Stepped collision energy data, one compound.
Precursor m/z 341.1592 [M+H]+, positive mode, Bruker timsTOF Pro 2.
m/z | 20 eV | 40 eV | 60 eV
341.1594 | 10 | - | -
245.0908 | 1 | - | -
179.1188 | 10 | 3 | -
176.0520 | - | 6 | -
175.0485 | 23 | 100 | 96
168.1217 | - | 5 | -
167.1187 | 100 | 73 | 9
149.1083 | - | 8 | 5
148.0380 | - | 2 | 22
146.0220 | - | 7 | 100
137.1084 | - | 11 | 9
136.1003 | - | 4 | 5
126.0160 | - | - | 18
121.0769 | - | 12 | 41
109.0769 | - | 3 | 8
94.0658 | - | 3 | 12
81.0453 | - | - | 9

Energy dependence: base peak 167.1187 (C9H15N2O+) at low CE -> 146.0220 (C6H3F3N+) at high CE.
Formula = C16H19F3N4O
Smiles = CCn1nccc1C1OCCC1CNc1cc(C(F)(F)F)ccn1
